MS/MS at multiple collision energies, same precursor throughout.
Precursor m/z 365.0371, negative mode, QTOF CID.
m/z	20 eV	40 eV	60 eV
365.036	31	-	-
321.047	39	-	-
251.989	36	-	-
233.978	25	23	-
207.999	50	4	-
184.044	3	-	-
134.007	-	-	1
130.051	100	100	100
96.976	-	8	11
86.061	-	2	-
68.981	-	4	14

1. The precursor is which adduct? [M-H]-
2. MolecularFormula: C16H15ClN2O4S
3. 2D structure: O=C(O)C1COCCN1C(=O)Cc1csc(-c2ccccc2Cl)n1
